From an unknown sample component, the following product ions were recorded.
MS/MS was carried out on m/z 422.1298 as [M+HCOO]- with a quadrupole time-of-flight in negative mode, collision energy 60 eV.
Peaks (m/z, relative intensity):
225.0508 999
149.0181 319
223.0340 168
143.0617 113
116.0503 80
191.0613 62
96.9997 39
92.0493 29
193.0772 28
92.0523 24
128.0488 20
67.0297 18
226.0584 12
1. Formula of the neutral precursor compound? C20H19N5OS
2. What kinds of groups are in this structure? amide; benzene ring; thiophene; imidazole; pyrazole
3. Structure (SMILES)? O=C(NCCCn1ccnc1)c1cn(-c2ccccc2)nc1-c1cccs1
